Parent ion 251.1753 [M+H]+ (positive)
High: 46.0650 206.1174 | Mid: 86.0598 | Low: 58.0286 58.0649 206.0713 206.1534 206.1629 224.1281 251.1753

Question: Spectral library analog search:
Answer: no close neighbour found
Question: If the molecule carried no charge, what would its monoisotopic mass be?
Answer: 250.1681
Question: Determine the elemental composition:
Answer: C14H22N2O2
Question: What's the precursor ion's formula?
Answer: C14H23N2O2+
Question: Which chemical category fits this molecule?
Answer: Benzene and substituted derivatives / Phenoxy compounds
Question: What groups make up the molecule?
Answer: tertiary amine, carbamate, benzene ring
Question: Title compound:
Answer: rivastigmine
Question: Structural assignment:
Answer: CCN(C)C(=O)Oc1cccc(C(C)N(C)C)c1
Question: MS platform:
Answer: Orbitrap ID-X
Question: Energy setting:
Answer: NCE 20%
